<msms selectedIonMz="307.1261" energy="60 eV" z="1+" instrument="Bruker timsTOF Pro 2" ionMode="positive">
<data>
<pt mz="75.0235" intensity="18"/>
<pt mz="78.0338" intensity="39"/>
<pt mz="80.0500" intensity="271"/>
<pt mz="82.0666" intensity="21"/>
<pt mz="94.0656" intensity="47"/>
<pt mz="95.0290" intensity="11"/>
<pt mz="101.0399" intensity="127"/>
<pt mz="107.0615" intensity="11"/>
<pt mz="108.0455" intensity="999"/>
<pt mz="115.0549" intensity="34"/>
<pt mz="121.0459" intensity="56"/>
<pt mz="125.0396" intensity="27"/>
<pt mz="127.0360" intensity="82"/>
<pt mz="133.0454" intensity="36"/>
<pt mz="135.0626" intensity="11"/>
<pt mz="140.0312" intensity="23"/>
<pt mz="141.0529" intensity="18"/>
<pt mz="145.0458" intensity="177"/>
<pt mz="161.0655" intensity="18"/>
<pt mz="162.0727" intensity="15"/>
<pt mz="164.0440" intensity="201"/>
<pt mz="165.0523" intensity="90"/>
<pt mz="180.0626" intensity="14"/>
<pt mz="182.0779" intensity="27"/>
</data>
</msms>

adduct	[M+H]+
precursor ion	C16H17F2N2O2+
formula	C16H16F2N2O2
rdbe	9
smiles	Cc1cc[nH]c1C(=O)N1CC(O)CC1c1cc(F)ccc1F
